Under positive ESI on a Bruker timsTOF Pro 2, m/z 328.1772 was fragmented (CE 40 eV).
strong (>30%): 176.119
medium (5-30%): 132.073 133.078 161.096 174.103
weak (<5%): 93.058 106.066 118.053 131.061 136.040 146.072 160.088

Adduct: [M+H]+
Neutral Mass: 327.1695
Precursor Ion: C17H22N5O2+
Fragments: 176.119 C10H14N3+; 174.103 C10H12N3+; 160.088 C9H10N3+; 133.078 C8H9N2+; 131.061 C8H7N2+
Formula: C17H21N5O2
Rdbe: 10
Groups: amide, pyrrolidine
Smiles: CN(C)c1ccc(C2CCCN2C(=O)c2ncoc2C2CC2)nn1
